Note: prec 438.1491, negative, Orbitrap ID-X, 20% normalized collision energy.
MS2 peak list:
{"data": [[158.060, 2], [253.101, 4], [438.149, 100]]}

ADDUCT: [M-H]-
CANDIDATE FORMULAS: C23H25N3O4S (-0.5 ppm), C17H24F3N3O7 (-0.6 ppm), C19H29F3NO3PS (+1.3 ppm), C18H28F2NO7P (-1.8 ppm), C16H27F6N3S2 (+3.0 ppm); 102 CHNOPSFCl formulas within 5 ppm
FORMULA: C23H25N3O4S
FRAGMENTS: 253.101 C12H17N2O2S-
SMILES: Cc1onc(-c2ccccc2)c1C(=O)Nc1ccc(S(=O)(=O)N2CCC(C)CC2)cc1
NAME: 5-methyl-N-{4-[(4-methylpiperidin-1-yl)sulfonyl]phenyl}-3-phenyl-1,2-oxazole-4-carboxamide
